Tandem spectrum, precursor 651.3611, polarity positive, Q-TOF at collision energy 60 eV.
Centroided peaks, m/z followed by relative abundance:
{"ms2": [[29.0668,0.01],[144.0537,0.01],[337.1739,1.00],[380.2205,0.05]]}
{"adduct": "[2M+Na]+", "formula": "C16H22N6O", "groups": "lactam, imidazole, pyrimidine", "name": "(5R,6S)-1-methyl-6-(1-methyl-1H-imidazol-2-yl)-5-{[(5-methylpyrimidin-2-yl)amino]methyl}piperidin-2-one", "smiles": "O=C1CCC(CNc2ncc(C)cn2)C(c2nccn2C)N1C"}
